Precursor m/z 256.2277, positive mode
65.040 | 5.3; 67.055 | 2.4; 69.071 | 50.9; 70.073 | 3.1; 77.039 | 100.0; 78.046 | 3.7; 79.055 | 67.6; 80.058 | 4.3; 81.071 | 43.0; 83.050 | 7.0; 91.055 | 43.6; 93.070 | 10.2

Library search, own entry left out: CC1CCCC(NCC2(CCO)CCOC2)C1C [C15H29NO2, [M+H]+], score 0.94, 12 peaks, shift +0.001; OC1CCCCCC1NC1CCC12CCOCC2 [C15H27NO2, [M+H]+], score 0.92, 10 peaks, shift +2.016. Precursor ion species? [M+H]+. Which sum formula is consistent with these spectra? C15H29NO2. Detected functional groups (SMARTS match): alcohol, secondary amine. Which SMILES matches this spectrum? CC1CCC(NCC2(CCO)CCOC2)CC1C. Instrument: Bruker timsTOF Pro 2. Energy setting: 60 eV. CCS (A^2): 167.0.
